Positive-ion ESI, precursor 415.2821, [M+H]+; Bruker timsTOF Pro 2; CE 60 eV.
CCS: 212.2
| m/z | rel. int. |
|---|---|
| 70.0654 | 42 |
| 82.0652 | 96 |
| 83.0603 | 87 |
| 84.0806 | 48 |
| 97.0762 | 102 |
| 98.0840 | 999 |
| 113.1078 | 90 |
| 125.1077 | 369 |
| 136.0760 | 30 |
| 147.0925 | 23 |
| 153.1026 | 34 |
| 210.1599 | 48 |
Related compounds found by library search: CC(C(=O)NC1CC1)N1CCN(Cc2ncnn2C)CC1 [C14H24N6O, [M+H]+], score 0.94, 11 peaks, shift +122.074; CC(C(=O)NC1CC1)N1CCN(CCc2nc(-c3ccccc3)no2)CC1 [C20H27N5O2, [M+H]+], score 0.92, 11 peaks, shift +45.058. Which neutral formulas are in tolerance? C16H40Cl2N8 (-1.1 ppm), C22H34N6O2 (+1.2 ppm), C15H39N6O5P (+6.9 ppm); 46 CHNOPSFCl formulas within 10 ppm. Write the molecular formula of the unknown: C22H34N6O2. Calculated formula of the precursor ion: C22H35N6O2+. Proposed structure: C(C)(C(=O)NC1CC1)N1CCN(CCC(=O)N2CCN(c3ccccn3)CC2)CC1. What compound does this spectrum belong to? N-cyclopropyl-2-(4-{3-oxo-3-[4-(pyridin-2-yl)piperazin-1-yl]propyl}piperazin-1-yl)propanamide.
